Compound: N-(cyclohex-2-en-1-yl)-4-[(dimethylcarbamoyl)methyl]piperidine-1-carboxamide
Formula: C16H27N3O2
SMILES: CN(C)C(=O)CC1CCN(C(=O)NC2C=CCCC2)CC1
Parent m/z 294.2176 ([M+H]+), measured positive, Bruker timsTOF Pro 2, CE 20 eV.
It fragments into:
{126.092, 6} <C7H12NO+>;{154.122, 2} <C9H16NO+>;{171.150, 5} <C9H19N2O+>;{197.129, 100} <C10H17N2O2+>;{214.156, 27} <C10H20N3O2+>;{294.217, 2} <C16H28N3O2+>
